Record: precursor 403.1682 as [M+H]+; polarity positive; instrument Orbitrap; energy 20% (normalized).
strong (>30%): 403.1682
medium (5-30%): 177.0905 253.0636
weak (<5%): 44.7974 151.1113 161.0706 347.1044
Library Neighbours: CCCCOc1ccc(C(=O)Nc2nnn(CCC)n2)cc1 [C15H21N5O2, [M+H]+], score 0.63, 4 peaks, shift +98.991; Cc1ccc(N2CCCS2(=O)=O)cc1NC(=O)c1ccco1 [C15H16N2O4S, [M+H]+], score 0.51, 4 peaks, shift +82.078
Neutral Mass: 402.1613
Formula: C21H26N2O4S
Fragments: 253.0636 C11H13N2O3S+, 177.0905 C11H13O2+, 151.1113 C10H15O+
Smiles: CCCCOc1ccc(C(=O)Nc2cc(N3CCCS3(=O)=O)ccc2C)cc1
